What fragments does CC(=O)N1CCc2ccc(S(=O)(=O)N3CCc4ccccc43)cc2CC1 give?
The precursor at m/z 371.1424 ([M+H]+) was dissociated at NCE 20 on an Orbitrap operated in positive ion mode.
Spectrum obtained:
[[118.065,9],[119.073,100],[236.074,3],[254.085,9],[371.142,7]]
